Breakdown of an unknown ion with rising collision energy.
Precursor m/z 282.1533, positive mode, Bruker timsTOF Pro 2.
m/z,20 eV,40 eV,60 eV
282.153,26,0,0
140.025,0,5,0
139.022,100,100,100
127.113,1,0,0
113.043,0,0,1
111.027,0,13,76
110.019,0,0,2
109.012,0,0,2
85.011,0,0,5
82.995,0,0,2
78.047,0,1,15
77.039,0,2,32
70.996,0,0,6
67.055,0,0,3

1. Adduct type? [M+H]+
2. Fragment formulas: 139.022 C7H7OS+, 111.027 C6H7S+, 78.047 C6H6+
3. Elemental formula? C15H23NO2S
4. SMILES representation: Cc1cc(C(=O)NCCCC2CCCCO2)c(C)s1
